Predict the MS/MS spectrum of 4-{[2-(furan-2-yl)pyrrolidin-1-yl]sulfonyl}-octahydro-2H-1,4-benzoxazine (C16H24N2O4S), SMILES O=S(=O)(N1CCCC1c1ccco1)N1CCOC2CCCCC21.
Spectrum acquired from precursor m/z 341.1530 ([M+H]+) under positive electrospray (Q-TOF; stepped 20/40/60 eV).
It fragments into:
77.0387(41) <C6H5+>
103.0547(44) <C8H7+>
117.0247(39) <C4H7NOS+>
121.0652(100) <C8H9O+>
138.0918(99) <C8H12NO+>
175.0541(37)
273.1271(49) <C12H21N2O3S+>
341.1534(68) <C16H25N2O4S+>
